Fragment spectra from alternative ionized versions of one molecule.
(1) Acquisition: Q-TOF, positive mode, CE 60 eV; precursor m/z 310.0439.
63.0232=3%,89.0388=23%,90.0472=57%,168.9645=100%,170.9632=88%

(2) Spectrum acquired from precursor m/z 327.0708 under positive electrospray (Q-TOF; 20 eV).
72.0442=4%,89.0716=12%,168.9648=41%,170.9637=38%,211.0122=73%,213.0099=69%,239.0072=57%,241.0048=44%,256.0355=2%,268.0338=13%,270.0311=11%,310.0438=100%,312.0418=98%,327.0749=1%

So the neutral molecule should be 326.0632 from 310.0439 as [M+H-NH3]+; 326.0635 from 327.0708 as [M+H]+.
Formula: C14H19BrN2O2
Fragments: from the [M+H-NH3]+ precursor, 168.9645 C7H6Br+, 90.0472 C7H6+, 89.0388 C7H5+
Smiles: CCC(Cc1ccccc1Br)C(=O)NCCC(N)=O
